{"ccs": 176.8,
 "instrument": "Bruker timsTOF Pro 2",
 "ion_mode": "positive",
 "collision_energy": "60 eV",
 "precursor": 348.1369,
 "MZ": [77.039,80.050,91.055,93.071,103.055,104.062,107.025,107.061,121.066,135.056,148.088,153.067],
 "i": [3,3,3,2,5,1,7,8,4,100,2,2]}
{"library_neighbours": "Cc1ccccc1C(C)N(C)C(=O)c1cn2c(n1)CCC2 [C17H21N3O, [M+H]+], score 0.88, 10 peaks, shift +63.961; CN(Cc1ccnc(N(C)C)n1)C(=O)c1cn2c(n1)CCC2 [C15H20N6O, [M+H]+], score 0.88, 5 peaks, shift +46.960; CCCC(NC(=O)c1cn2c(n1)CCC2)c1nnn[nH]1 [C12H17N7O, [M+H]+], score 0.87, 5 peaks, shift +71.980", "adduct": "[M+H]+", "formula": "C17H21N3O3S", "smiles": "CC(c1ccc(S(C)(=O)=O)cc1)N(C)C(=O)c1cn2c(n1)CCC2"}
